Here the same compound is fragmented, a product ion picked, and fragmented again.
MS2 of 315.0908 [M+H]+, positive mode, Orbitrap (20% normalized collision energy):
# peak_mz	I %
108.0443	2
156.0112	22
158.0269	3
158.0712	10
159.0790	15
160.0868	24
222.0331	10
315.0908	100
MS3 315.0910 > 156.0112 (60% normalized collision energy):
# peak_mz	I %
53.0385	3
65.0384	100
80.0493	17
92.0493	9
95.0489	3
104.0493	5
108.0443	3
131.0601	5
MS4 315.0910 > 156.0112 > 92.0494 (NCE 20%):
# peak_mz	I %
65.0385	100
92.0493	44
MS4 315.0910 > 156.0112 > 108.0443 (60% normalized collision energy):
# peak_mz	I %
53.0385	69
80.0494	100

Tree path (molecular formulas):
C15H15N4O2S+ -(C9H9N3)-> C6H6NO2S+ -(O2S)-> C6H6N+
C15H15N4O2S+ -(C9H9N3)-> C6H6NO2S+ -(OS)-> C6H6NO+
Provide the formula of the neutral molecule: C15H14N4O2S. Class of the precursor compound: Azoles / Pyrazoles. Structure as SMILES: Nc1ccc(S(=O)(=O)Nc2ccnn2-c2ccccc2)cc1. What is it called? sulfaphenazole.
